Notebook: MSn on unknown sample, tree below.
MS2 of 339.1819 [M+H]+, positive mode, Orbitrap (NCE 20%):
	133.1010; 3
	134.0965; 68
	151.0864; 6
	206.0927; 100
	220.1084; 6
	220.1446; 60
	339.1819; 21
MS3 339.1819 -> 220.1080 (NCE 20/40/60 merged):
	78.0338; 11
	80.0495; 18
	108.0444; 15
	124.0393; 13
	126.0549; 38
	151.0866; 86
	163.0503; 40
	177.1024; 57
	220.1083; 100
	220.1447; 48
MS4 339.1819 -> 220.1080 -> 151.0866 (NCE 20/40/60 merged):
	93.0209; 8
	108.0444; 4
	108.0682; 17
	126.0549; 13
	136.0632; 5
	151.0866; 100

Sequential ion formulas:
C19H23N4O2+ -(C8H9N)-> C11H14N3O2+
Proposed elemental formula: C19H22N4O2
Give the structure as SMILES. CNC(=O)c1ccc(C(=O)N2CCN(C)CC2c2ccccc2)cn1
